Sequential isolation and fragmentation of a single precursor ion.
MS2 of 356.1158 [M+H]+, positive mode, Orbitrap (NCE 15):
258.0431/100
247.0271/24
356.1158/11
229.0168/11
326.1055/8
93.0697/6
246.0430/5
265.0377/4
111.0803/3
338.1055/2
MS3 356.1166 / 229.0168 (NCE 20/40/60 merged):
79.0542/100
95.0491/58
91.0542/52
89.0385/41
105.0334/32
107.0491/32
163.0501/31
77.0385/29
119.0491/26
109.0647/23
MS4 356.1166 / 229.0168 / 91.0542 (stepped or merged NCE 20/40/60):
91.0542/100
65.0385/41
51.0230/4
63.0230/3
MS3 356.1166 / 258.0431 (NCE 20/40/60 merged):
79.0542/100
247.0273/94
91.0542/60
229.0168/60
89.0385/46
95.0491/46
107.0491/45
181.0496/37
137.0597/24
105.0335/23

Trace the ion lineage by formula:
C16H22NO6S+, minus C7H13NO gives C9H9O5S+, minus C2H2O5S gives C7H7+
C16H22NO6S+, minus C6H10O gives C10H12NO5S+
formula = C16H21NO6S
smiles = C1CC2(CCO2)CCN1S(=O)(=O)c1cc(CC(=O)O)ccc1OC
